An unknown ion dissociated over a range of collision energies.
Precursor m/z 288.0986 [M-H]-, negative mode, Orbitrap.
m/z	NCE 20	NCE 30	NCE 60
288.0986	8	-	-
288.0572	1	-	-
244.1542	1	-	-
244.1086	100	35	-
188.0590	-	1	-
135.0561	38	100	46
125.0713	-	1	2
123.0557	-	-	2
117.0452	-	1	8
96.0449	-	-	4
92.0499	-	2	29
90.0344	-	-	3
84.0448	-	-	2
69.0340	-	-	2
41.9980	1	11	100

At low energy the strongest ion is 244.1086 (C13H14N3O2-), but at high energy 41.9980 (CNO-) outgrows it.
Q: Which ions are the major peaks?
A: 244.1086 C13H14N3O2-, 135.0561 C7H7N2O-, 92.0499 C6H6N-, 41.9980 CNO-
Q: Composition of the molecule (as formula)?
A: C14H15N3O4
Q: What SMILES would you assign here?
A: Cc1nc(C(=O)NCc2c(C)noc2C)ccc1C(=O)O
